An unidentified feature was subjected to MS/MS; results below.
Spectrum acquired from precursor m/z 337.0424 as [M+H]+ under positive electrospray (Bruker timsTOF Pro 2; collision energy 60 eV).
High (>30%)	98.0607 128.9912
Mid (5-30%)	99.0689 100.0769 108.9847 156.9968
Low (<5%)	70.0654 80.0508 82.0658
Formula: C12H14ClFN2O4S. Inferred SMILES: O=C(N)C1C(C)OCCN1S(=O)(=O)c1ccc(F)c(Cl)c1. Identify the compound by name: (2R,3S)-4-(3-chloro-4-fluorobenzenesulfonyl)-2-methylmorpholine-3-carboxamide.
